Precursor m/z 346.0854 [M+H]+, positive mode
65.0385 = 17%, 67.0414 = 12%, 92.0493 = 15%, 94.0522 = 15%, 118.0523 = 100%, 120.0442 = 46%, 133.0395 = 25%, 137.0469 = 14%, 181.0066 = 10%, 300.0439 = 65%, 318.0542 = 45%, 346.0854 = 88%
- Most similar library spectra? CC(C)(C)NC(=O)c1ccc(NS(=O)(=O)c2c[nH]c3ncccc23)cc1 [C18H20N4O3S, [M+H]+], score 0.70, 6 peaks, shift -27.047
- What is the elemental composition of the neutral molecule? C16H15N3O4S
- Report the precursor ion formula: C16H16N3O4S+
- Annotation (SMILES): CCOC(=O)c1ccc(NS(=O)(=O)c2c[nH]c3ncccc23)cc1
- Which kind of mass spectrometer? Orbitrap ID-X, MSn scans merged into one pseudo-MS2
- Which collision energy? stepped or merged NCE 20/30/40/60
